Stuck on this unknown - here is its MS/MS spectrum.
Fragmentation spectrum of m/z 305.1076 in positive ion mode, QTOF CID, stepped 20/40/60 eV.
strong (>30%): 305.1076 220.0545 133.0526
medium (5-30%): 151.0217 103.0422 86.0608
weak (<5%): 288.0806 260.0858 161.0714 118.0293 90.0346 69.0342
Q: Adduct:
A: [M+H]+
Q: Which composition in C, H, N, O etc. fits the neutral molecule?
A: C14H16N4O2S
Q: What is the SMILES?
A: COc1ccc(-c2nnc(N3CC(C)(C(N)=O)C3)s2)cc1
